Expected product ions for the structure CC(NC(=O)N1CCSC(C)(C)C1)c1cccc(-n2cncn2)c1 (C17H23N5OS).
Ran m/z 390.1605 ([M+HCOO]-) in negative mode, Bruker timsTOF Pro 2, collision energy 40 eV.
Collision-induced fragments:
117.046	2
130.069	96 "C6H12NS-"
143.061	12 "C9H7N2-"
144.057	27 "C8H6N3-"
160.088	3 "C9H10N3-"
186.067	100 "C10H8N3O-"
198.053	5
213.078	66 "C11H9N4O-"
256.122	10 "C13H14N5O-"
284.151	9 "C15H18N5O-"
